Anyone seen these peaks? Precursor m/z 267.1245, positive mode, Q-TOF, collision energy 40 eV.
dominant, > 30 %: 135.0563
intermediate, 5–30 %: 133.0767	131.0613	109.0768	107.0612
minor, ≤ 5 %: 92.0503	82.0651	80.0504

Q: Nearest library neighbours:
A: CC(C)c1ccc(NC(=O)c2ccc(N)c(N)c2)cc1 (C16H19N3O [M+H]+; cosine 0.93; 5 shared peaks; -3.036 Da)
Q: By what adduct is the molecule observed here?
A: [M+H]+
Q: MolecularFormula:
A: C15H14N4O
Q: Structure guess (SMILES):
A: Cc1ncccc1NC(=O)Cc1c[nH]c2ncccc12
